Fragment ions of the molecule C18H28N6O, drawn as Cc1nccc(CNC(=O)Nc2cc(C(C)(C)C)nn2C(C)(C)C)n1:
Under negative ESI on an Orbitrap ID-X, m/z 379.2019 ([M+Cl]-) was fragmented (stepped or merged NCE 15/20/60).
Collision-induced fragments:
# STRONG, 30-100%
138.1030 343.2250 379.2017
# MEDIUM, 5-30%
148.0513
# WEAK, 0-5%
194.1658
